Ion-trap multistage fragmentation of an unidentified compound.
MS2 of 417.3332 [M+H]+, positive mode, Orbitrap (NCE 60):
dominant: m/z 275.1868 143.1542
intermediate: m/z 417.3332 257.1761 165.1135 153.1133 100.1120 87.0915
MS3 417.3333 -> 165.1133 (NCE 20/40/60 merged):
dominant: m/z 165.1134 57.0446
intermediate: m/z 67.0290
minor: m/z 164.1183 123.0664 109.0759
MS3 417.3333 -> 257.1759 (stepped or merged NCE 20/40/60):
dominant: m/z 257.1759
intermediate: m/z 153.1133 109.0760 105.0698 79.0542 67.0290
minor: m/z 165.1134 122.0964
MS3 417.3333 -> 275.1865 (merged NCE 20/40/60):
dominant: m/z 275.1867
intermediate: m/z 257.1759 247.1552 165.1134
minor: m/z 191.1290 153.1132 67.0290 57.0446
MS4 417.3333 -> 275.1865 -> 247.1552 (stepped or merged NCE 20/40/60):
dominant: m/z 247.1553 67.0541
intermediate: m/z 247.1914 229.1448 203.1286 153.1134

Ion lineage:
C23H41N6O+ -(C15H28N2O)-> C8H13N4+
C23H41N6O+ -(C8H20N2O)-> C15H21N4+
C23H41N6O+ -(C8H18N2)-> C15H23N4O+ -(C2H4)-> C13H19N4O+
1. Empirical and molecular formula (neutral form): C23H40N6O
2. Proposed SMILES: CCCCN1CCN(C(=O)CCC2CCN(c3cc(NCCC)ncn3)CC2)CC1
3. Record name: 1-(4-BUTYLPIPERAZIN-1-YL)-3-{1-[6-(PROPYLAMINO)PYRIMIDIN-4-YL]PIPERIDIN-4-YL}PROPAN-1-ONE
